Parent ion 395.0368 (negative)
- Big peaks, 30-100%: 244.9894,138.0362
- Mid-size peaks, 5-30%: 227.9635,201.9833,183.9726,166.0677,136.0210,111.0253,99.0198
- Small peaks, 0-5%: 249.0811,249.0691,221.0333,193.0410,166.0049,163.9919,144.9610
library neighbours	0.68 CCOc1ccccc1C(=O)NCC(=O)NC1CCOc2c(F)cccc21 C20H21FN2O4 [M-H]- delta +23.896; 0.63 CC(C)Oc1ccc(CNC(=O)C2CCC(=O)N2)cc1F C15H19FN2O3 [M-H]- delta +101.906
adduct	[M-H]-
candidate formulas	C18H15Cl2FN2O3 (-0.8 ppm), C22H6F2N4O2 (-4.6 ppm), C15H12F4O8 (-7.0 ppm); 240 CHNOPSFCl formulas within 10 ppm
formula	C18H15Cl2FN2O3
smiles	O=C(CNC(=O)c1ccc(Cl)c(Cl)c1)NC1CCOc2c(F)cccc21
instrument	Bruker timsTOF Pro 2
collision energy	40 eV
ccs	196.6
